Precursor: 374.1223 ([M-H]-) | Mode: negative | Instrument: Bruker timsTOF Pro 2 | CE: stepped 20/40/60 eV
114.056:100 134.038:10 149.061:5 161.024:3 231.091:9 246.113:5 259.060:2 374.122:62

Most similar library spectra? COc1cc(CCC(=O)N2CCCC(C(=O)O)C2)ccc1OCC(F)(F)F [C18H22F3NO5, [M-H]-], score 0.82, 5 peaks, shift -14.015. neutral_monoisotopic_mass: 375.1294. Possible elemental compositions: C17H20F3NO5 (+0.6 ppm), C14H21F4NO6 (-2.5 ppm), C13H27Cl2N3O5 (-8.5 ppm); 102 CHNOPSFCl formulas within 10 ppm. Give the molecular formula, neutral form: C17H20F3NO5. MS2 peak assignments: 246.113 C14H16NO3-, 149.061 C9H9O2-, 134.038 C8H6O2-, 114.056 C5H8NO2-. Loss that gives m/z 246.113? C3H3F3O2. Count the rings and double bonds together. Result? 7. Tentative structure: COc1cc(CCC(=O)N2CCCC2C(=O)O)ccc1OCC(F)(F)F.
